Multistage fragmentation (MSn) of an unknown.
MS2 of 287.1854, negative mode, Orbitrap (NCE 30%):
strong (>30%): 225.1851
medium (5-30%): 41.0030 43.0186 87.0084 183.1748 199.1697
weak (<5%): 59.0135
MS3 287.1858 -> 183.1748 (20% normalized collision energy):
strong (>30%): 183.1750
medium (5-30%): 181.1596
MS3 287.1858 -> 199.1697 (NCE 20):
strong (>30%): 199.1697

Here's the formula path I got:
C15H27O5- -(C3H4O4)-> C12H23O-
C15H27O5- -(C3H4O3)-> C12H23O2-
- Precursor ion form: [M-H]-
- Identify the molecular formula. C15H28O5
- Identify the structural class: Fatty acids and conjugates
- What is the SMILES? C(CCCCCCCC)CC(C(=O)O)C(O)CC(=O)O
